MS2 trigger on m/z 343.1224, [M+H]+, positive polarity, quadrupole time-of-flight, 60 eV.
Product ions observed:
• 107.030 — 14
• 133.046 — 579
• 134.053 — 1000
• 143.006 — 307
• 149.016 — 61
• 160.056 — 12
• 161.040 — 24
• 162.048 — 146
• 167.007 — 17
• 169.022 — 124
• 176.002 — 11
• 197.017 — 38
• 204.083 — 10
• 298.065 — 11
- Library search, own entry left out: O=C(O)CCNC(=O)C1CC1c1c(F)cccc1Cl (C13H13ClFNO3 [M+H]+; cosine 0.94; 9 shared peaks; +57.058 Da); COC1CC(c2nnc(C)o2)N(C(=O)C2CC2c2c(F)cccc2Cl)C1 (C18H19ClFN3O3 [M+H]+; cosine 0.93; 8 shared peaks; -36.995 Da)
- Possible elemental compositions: C16H20ClFN2O3 (+1.4 ppm), C16H22O6S (+4.1 ppm), C16H20ClF5 (-6.6 ppm); 75 CHNOPSFCl formulas within 10 ppm
- what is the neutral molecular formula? C16H20ClFN2O3
- How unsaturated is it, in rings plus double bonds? 7
- Canonical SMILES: CN(C)CCN(CC(=O)O)C(=O)C1CC1c1c(F)cccc1Cl
